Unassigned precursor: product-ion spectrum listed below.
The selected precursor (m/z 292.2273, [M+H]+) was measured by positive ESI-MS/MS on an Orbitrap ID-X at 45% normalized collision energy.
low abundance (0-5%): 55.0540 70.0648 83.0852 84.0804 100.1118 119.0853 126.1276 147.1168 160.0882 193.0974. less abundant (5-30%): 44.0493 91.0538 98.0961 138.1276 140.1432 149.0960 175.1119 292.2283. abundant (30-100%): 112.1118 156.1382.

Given [M+H]+, one obtains M = 292.2273 - 1.0073 = 291.2200 Da.
Neutral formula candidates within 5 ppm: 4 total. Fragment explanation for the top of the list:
C18H29NO2 +0.7 ppm, 98%
C11H29N7S -1.7 ppm, 70%
C15H30FNO3 -3.3 ppm, 74%
C13H30ClN5 +3.6 ppm, 67%
Top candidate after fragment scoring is C18H29NO2 at +0.7 ppm with RDBE 5.
Product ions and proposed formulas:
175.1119 C12H15O+, loss of C6H15NO
156.1382 C9H18NO+, loss of C9H12O
149.0960 C10H13O+, loss of C8H17NO
138.1276 C9H16N+, loss of C9H14O2
112.1118 C7H14N+, loss of C11H16O2
98.0961 C6H12N+, loss of C12H18O2
44.0493 C2H6N+, loss of C16H24O2
Pretty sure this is Cc1cc(C)c(C)c(OCC(O)CN2CCCCC2C)c1 - formula checks out as C18H29NO2.
